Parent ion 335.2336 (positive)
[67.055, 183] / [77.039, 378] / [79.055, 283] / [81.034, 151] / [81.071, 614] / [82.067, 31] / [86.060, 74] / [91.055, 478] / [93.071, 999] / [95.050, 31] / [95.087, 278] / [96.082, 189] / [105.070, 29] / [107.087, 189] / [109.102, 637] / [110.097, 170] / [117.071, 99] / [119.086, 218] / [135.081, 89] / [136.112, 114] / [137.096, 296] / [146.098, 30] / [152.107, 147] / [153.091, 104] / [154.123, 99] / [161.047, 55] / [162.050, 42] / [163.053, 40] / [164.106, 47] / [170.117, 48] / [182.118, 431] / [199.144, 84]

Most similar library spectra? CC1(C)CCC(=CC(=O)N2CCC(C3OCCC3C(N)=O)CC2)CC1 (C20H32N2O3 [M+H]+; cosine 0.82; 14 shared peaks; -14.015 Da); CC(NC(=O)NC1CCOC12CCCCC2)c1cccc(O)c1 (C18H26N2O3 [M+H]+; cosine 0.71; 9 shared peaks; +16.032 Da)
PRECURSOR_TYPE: [M+H]+
Best-fit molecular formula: C19H30N2O3
Annotate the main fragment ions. 109.102 C8H13+; 93.071 C7H9+; 81.071 C6H9+
Structure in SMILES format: CC1CCC(=CC(=O)N2CCC(C3OCCC3C(N)=O)CC2)CC1
Which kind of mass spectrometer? Bruker timsTOF Pro 2
Energy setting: 60 eV
Collision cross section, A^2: 186.4
